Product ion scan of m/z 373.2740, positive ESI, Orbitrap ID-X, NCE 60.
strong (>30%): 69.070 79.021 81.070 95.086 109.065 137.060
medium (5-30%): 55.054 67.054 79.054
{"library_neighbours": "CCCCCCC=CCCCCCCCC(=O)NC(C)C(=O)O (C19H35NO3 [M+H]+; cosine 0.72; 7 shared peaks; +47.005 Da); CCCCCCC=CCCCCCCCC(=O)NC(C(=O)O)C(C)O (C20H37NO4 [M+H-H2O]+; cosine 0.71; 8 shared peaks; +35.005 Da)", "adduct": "[M+H-H2O]+", "neutral_mass": "390.2770", "candidate_formulas": "C24H38O4 (+0.7 ppm), C17H35F5N4 (-2.3 ppm), C12H33F3N10O (-4.6 ppm), C17H35FN6O3 (+4.7 ppm); 13 CHNOPSFCl formulas within 5 ppm", "formula": "C24H38O4", "precursor_ion": "C24H37O3+", "diagnostic_ions": "69.070 = prenyl cation", "class": "Lipids and lipid-like molecules / Prenol lipids", "np_class": "Terpenoids / Meroterpenoids / Prenyl quinone meroterpenoids", "smiles": "COC1=C(OC)C(O)C(CC=C(C)CCC=C(C)CCC=C(C)C)C(C)C1=O", "name": "antroquinonol", "main_genus": "Taiwanofungus"}
